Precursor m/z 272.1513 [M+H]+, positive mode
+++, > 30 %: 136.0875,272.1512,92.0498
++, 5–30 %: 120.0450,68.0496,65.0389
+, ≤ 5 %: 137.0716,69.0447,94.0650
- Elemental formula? C14H17N5O
- SMILES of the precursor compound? Cc1cncc(C(=O)NC2CCCn3nc(C)nc32)c1
- Which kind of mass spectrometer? Bruker timsTOF Pro 2
- Energy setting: 20/40/60 eV combined
- CCS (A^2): 166.5
